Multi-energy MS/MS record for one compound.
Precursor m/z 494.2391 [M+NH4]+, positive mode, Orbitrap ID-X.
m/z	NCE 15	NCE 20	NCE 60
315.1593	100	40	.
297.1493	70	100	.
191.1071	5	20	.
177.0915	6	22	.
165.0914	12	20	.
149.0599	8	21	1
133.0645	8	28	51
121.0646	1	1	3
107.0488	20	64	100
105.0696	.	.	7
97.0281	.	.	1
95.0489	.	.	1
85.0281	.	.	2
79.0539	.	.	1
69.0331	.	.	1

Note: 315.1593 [C19H23O4+] is the top peak at low CE, replaced by 107.0488 [C7H7O+] once the energy is high.
Question: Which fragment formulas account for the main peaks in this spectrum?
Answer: 315.1593 C19H23O4+; 297.1493 C19H21O3+; 191.1071 C12H15O2+; 177.0915 C11H13O2+; 165.0914 C10H13O2+; 149.0599 C9H9O2+; 133.0645 C9H9O+; 107.0488 C7H7O+
Question: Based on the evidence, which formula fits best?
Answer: C25H32O9
Question: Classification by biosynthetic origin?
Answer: Shikimates and Phenylpropanoids / Diarylheptanoids / Linear diarylheptanoids
Question: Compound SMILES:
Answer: O=C(CCc1ccc(O)cc1)CC(CCc1ccc(O)cc1)OC1OC(CO)C(O)C(O)C1O
Question: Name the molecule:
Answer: 1,7-bis(4-hydroxyphenyl)-5-[(2R,3R,4S,5S,6R)-3,4,5-trihydroxy-6-(hydroxymethyl)oxan-2-yl]oxyheptan-3-one
Question: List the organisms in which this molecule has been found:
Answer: Betula platyphylla, Betula pendula, Alnus japonica, among others
